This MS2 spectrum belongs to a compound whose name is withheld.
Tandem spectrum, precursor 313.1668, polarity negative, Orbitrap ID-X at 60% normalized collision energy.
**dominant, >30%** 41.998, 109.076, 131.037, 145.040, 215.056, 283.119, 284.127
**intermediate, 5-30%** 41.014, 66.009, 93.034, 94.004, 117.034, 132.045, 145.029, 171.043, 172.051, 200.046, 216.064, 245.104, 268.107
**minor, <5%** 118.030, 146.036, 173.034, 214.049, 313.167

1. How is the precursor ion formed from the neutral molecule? [M-H]-
2. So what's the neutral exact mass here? 314.1743
3. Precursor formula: C17H21N4O2-
4. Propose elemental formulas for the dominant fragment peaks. 283.119 C15H15N4O2-; 215.056 C10H7N4O2-; 41.998 CNO-
5. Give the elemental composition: C17H22N4O2
6. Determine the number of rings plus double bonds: 9
7. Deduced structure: CCOc1ccc(Cc2n[nH]c(NC3CCCC3)nc2=O)cc1
